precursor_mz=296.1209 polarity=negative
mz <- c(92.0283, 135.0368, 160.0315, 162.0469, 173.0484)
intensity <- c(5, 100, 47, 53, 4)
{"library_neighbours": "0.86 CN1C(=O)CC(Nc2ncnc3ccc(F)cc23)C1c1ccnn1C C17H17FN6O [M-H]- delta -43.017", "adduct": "[M-H]-", "neutral_mass": "297.1277", "candidate_formulas": "C17H16FN3O (+1.5 ppm), C15H21FNO2P (-4.1 ppm), C12H22F2NO3P (-7.9 ppm); 27 CHNOPSFCl formulas within 10 ppm", "formula": "C17H16FN3O", "precursor_ion": "C17H15FN3O-", "rdbe": "11", "name": "(3R)-3-[(6-fluoroquinazolin-4-yl)amino]-3-phenylpropan-1-ol", "smiles": "OCCC(Nc1ncnc2ccc(F)cc12)c1ccccc1", "instrument": "Bruker timsTOF Pro 2", "collision_energy": "60 eV", "ccs": "169.3"}
